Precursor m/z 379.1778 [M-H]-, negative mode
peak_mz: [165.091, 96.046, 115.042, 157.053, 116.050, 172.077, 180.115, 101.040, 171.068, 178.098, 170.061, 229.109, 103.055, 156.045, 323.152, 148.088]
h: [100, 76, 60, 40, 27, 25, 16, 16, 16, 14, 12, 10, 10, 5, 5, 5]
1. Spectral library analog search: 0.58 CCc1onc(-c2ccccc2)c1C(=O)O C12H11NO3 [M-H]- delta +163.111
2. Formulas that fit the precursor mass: C21H24N4O3 (+0.6 ppm), C10H26F2N6O7 (+5.2 ppm), C16H30FN2O5P (-6.7 ppm), C17H30ClFN2O4 (-7.2 ppm), C18H34ClO4P (-8.5 ppm); 68 CHNOPSFCl formulas within 10 ppm
3. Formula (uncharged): C21H24N4O3
4. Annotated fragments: 172.077 C11H10NO-, 116.050 C8H6N-, 96.046 C5H6NO-
5. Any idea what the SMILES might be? CCc1onc(-c2ccccc2)c1C(=O)Nc1cc(C2CCCOC2)nn1C
6. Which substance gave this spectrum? 5-ethyl-N-[1-methyl-3-(oxan-3-yl)-1H-pyrazol-5-yl]-3-phenyl-1,2-oxazole-4-carboxamide
7. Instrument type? Bruker timsTOF Pro 2
8. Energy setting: 60 eV
9. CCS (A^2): 201.2
